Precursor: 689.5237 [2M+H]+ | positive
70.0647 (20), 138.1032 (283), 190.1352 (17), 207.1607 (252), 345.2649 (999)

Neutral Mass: 344.2576
Formula: C20H32N4O
Precursor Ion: C40H65N8O2+
Fragments: 345.2649 C20H33N4O+; 207.1607 C11H19N4+; 138.1032 C7H12N3+
Smiles: C1CCCCCC1CC(=O)N1CCCC1c1nnc2n1CCCCC2
Instrument: Bruker timsTOF Pro 2
Collision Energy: 60 eV
Ccs: 269.0
